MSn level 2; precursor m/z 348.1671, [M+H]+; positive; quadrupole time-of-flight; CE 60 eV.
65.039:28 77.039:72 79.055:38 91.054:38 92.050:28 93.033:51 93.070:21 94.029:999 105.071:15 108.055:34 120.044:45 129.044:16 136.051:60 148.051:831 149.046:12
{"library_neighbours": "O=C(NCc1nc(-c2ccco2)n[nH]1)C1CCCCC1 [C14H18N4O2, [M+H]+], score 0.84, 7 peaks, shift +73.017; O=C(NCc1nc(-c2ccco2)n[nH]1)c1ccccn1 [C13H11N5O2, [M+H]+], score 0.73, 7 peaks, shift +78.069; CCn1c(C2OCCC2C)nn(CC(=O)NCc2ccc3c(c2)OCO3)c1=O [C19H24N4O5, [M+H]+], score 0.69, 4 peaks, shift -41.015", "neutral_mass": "347.1594", "formula": "C16H21N5O4", "precursor_ion": "C16H22N5O4+", "fragments": "148.051 C7H6N3O+; 94.029 C5H4NO+; 77.039 C6H5+", "smiles": "O=C(NCc1nc(-c2ccco2)n[nH]1)NC1CC(O)C12CCOCC2"}
